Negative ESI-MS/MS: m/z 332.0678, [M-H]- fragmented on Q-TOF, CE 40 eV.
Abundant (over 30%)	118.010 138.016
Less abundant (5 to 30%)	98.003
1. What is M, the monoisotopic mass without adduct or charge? 333.0747
2. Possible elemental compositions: C16H13F2N3OS (+1.0 ppm), C17H16ClNO4 (-5.1 ppm), C11H16FN5O2S2 (+6.4 ppm), C11H19F3NO3PS (-7.4 ppm), C13H14ClF6N (+9.5 ppm); 83 CHNOPSFCl formulas within 10 ppm
3. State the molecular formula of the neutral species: C16H13F2N3OS
4. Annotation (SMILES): c1cnc(C2(NC(=O)c3c(F)cc(C#N)cc3F)CCCC2)s1
